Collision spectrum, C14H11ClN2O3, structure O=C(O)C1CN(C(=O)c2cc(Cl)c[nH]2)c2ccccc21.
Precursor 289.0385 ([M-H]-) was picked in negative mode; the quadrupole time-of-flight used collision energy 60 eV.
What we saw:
* 98.9879/9 [C4H2ClN-]
* 99.9960/18 [C4H3ClN-]
* 116.0507/100 [C8H6N-]
* 118.0664/9 [C8H8N-]
CCS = 161.6
